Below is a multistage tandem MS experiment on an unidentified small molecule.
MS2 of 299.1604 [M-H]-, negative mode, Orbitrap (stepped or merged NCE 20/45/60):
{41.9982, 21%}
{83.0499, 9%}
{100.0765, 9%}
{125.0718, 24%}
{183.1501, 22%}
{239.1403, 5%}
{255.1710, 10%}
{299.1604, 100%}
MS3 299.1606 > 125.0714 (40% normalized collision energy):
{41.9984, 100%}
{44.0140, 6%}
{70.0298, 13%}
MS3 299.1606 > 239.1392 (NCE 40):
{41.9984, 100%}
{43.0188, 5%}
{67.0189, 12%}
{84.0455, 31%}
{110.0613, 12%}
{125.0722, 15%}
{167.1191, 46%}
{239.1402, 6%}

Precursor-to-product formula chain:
C14H23N2O5- -(C8H14O4)-> C6H9N2O-
C14H23N2O5- -(C2H4O2)-> C12H19N2O3-
FORMULA: C14H24N2O5
SMILES: CCOC(=O)N1CCC(NC(=O)CC(C)CC(=O)O)CC1
